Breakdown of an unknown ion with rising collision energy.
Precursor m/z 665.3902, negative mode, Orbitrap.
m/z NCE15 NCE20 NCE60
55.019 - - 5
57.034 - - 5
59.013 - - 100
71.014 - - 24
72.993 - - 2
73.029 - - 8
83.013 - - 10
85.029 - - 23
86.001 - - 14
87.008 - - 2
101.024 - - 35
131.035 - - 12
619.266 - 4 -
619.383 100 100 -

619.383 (C35H55O9-) is most intense at low collision energy but is overtaken by 59.013 (C2H3O2-) at high collision energy.
{"adduct": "[M+HCOO]-", "fragments": "619.383 C35H55O9-; 131.035 C5H7O4-; 101.024 C4H5O3-; 86.001 C3H2O3-; 85.029 C4H5O2-; 83.013 C4H3O2-; 71.014 C3H3O2-; 59.013 C2H3O2-", "formula": "C35H56O9", "smiles": "CC(=CCCC(C)C1CC(O)C2(C)C3CCC4C(C)(C)C(OC5OCC(O)C(O)C5O)CCC45CC35CC(O)C12C)C(=O)O"}
